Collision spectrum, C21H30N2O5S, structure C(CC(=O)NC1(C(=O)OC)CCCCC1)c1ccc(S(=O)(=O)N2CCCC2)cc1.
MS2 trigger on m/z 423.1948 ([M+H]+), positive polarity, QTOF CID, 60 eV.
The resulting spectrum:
79.0544,40; 81.0702,144; 98.0971,999; 105.0707,32; 134.0276,32; 141.0915,35; 160.1130,76; 174.1282,50
Ion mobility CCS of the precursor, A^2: 194.3
